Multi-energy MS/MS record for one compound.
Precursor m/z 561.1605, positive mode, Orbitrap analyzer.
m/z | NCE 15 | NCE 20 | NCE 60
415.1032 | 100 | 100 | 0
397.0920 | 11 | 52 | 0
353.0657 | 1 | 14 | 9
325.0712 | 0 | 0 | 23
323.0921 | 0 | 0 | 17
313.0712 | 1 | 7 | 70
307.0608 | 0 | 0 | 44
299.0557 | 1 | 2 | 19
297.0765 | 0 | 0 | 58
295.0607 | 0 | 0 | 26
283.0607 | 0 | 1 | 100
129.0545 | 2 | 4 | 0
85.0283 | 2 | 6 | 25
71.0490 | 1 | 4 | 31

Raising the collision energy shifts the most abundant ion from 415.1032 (C21H19O9+) to 283.0607 (C16H11O5+).
1. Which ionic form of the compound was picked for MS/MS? [M+H]+
2. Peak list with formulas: 415.1032 C21H19O9+; 397.0920 C21H17O8+; 353.0657 C19H13O7+; 325.0712 C18H13O6+; 323.0921 C19H15O5+; 313.0712 C17H13O6+; 307.0608 C18H11O5+; 299.0557 C16H11O6+
3. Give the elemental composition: C27H28O13
4. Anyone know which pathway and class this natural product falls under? Shikimates and Phenylpropanoids > Flavonoids > Flavones
5. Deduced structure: CC1OC(c2c(O)cc3oc(-c4ccc(O)cc4)cc(=O)c3c2O)C(OC2OC(C)C(O)C(O)C2O)C(O)C1=O
